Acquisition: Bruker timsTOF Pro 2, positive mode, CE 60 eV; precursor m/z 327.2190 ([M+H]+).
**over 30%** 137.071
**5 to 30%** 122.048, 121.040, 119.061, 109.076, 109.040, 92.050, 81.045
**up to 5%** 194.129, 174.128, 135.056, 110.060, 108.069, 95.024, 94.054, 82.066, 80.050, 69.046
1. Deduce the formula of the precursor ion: C19H27N4O+
2. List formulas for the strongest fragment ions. 137.071 C7H9N2O+, 122.048 C6H6N2O+, 109.040 C5H5N2O+
3. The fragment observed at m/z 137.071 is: C7H9N2O+
4. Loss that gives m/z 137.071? C12H18N2
5. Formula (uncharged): C19H26N4O
6. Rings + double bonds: 9
7. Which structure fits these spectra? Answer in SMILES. c1ccc2c(c1)CCN(C(C)CNC(=O)c1cn[nH]c1C(C)C)C2
